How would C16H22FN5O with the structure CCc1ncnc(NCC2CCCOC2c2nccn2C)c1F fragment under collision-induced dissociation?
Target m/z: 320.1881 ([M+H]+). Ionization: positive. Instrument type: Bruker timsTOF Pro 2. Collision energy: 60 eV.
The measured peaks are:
strong, >30%:
107.061,154.078 [C7H9FN3+],121.077,122.085,167.119 [C9H15N2O+],133.077,149.108,95.062
